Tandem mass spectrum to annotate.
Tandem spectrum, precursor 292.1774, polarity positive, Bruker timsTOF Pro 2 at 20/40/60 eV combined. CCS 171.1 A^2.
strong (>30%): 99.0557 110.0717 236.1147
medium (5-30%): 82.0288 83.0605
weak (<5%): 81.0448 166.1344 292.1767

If [M+H]+ is correct, the neutral compound is 292.1774 - 1.0073 = 291.1701 Da.
There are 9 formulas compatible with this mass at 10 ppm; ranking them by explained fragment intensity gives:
C14H21N5O2 +2.1 ppm, 100%
C12H26N3O3P -3.6 ppm, 100%
C9H22ClN9 +5.0 ppm, 100%
C11H22FN5O3 -1.9 ppm, 84%
Both C14H21N5O2 and C9H22ClN9 account for the product ions equally. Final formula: C14H21N5O2 (+2.1 ppm, RDBE 7).
Can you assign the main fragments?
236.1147 C10H14N5O2+, loss of butene (C4H8)
166.1344 C9H16N3+, loss of C5H6N2O2
110.0717 C5H8N3+, loss of C9H14N2O2
99.0557 C4H7N2O+, loss of C10H15N3O
83.0605 C4H7N2+, loss of C10H15N3O2
82.0288 C4H4NO+, loss of C10H18N4O
81.0448 C4H5N2+, loss of C10H17N3O2
Suggested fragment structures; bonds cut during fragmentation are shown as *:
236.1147 *n1cc(NC(C)C(=O)Nc2cc(C)no2)cn1
166.1344 *C(C)Nc1cnn(C(C)(C)C)c1
110.0717 *C(C)Nc1cnn(*)c1
99.0557 *Nc1cc(C)no1
Formula C14H21N5O2 - structure Cc1cc(NC(=O)C(C)Nc2cnn(C(C)(C)C)c2)on1.
